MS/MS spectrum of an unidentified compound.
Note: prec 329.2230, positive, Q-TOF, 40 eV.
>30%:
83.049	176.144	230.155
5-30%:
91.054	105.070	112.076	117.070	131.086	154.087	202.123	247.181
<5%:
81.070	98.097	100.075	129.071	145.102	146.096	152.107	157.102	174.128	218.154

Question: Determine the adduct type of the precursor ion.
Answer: [M+H]+
Question: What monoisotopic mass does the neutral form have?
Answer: 328.2151
Question: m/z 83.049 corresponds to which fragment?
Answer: C5H7O+
Question: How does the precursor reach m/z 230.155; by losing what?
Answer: C5H9NO
Question: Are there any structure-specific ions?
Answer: 91.054 = benzyl/tropylium
Question: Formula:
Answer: C20H28N2O2
Question: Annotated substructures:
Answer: amide, benzene ring
Question: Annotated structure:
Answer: N1(C(=O)CCNC(=O)C2CC2C)CCCC(c2ccccc2)CC1
